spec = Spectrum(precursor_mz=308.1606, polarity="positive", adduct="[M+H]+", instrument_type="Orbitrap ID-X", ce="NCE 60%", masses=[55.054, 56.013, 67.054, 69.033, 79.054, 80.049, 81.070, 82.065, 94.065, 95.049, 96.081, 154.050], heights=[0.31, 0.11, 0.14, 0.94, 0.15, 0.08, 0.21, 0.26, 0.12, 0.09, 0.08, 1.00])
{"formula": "C15H21N3O4", "groups": "amide; methoxy; carbamate; piperidine", "smiles": "COC(=O)N1CCC(CNC(=O)c2cc(C3CC3)on2)CC1"}
